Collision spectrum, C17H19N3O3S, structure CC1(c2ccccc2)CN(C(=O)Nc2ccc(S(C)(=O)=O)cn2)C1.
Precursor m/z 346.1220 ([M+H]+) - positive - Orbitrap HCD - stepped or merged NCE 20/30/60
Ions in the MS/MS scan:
# > 30 %
91.054 [C7H7+],199.017 [C7H7N2O3S+],148.112 [C10H14N+],346.122 [C17H20N3O3S+]
# 5–30 %
131.085 [C10H11+],120.031 [C6H4N2O+],174.022
# ≤ 5 %
173.038 [C6H9N2O2S+],78.033 [C5H4N+],94.052 [C5H6N2+],65.038
